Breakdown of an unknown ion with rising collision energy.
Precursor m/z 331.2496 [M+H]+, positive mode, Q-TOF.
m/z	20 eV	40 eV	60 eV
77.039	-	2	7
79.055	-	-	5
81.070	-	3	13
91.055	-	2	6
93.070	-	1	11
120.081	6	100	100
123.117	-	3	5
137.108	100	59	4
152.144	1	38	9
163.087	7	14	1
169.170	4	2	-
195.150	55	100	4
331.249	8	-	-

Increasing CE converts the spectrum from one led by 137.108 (C8H13N2+) to one led by 120.081 (C8H10N+).
{"fragments": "195.150 C11H19N2O+, 163.087 C9H11N2O+, 152.144 C10H18N+, 137.108 C8H13N2+, 120.081 C8H10N+, 93.070 C7H9+, 81.070 C6H9+", "formula": "C19H30N4O", "smiles": "Cc1ccc(CNC(=O)NC2CCCCC23CCNCC3)nc1C"}
